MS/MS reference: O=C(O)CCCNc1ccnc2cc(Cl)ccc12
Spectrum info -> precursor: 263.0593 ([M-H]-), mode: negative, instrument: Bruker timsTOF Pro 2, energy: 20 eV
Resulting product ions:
177.023  100%
219.069  60%
245.050  13%
263.060  56%
Ion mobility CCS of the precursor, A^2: 160.4
